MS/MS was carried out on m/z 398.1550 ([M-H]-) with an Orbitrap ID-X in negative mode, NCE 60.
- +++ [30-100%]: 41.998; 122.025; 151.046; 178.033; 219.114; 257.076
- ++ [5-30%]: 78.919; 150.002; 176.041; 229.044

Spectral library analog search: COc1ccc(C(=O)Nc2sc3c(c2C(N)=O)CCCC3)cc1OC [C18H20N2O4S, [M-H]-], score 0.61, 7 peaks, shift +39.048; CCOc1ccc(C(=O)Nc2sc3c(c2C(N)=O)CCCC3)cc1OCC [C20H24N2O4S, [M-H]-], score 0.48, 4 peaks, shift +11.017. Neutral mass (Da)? 399.1617. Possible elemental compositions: C13H27ClFN7O2S (+0.8 ppm), C21H25N3O3S (+1.5 ppm), C20H30ClNO3S (-3.0 ppm), C15H27F2N3O5S (-4.2 ppm), C13H21F4N7O3 (-4.8 ppm); 56 CHNOPSFCl formulas within 5 ppm. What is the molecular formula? C21H25N3O3S. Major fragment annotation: 257.076 C14H13N2OS-; 229.044 C12H9N2OS-; 178.033 C9H8NOS-; 176.041 C9H8N2S-; 151.046 C8H9NS-; 41.998 CNO-. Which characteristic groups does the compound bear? amide, alcohol, pyridine, thiophene. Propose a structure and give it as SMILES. O=C(Nc1sc2c(c1C(=O)NC1CCC(O)CC1)CCCC2)c1cccnc1.
